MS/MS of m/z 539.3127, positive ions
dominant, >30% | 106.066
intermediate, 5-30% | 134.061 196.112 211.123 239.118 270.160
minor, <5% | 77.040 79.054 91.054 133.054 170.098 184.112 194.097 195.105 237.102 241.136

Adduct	[2M+H]+
Formula	C16H19N3O
Fragments	270.160 C16H20N3O+; 239.118 C15H15N2O+; 211.123 C14H15N2+; 134.061 C8H8NO+; 106.066 C7H8N+
Diagnostic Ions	77.040 = phenyl
Smiles	CNCc1cccc(NC(=O)Cc2ccc(C)nc2)c1
Instrument	Bruker timsTOF Pro 2
Collision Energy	60 eV
Ccs	215.2
